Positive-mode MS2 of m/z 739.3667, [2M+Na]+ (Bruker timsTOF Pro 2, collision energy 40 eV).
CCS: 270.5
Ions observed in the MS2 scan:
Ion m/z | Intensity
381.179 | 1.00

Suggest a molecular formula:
C20H26N2O4
